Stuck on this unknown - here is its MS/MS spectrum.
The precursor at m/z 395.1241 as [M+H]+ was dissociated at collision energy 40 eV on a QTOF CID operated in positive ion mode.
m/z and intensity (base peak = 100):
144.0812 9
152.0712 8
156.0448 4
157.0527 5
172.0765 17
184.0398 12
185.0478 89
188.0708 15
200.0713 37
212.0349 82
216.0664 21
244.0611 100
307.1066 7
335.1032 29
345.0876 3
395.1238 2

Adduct [M+H]+ -> M = 395.1241 - 1.0073 = 394.1168 Da
Formula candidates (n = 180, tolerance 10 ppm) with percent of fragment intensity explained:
C12H20FN6O6P +0.6 ppm, 97%
C21H18N2O6 +0.9 ppm, 99%
C14H18N8O4S -0.9 ppm, 99%
C19H20F2N2O3S +1.4 ppm, 99%
C18H19FN2O7 -2.0 ppm, 99%
Parsimony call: C21H18N2O6 (+0.9 ppm, RDBE 14) beats C14H18N8O4S, which covers the fragments equally but needs more heteroatom kinds.
Interpretation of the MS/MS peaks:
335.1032 C19H15N2O4+, loss of C2H4O2
244.0611 C13H10NO4+, loss of C8H9NO2
212.0349 C12H6NO3+, loss of C9H13NO3
200.0713 C12H10NO2+, loss of C9H9NO4
185.0478 C11H7NO2+, loss of C10H12NO4
Substructures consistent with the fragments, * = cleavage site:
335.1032 *C12CCC(=O)N1c1ccccc1C(=O)N2c1ccc2c(c1)OCCO2
244.0611 *C(=O)c1ccccc1N1C(=O)CCC1(*)C(=O)OC
Everything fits COC(=O)C12CCC(=O)N1c1ccccc1C(=O)N2c1ccc2c(c1)OCCO2, a C21H18N2O6 molecule.
